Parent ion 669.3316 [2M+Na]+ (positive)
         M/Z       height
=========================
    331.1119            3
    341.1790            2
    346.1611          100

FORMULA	C15H24F3NO3
PRECURSOR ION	C30H48F6N2NaO6+
INSTRUMENT	Bruker timsTOF Pro 2
COLLISION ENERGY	20/40/60 eV combined
CCS	246.3
